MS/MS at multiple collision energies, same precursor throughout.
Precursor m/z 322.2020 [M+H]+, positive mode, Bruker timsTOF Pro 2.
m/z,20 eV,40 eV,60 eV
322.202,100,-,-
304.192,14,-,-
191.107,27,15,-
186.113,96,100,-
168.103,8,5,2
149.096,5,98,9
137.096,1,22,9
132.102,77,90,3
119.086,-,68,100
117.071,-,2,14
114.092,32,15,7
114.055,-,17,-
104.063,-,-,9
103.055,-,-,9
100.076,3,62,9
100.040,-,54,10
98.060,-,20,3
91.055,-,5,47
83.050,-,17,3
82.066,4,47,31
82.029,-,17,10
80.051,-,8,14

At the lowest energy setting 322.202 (C18H28NO4+) is the base peak; at the highest, 119.086 (C9H11+) is.
Question: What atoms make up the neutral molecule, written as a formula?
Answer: C18H27NO4
Question: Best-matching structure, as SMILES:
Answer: COC1CC(CO)N(C(=O)CCOc2cc(C)cc(C)c2C)C1
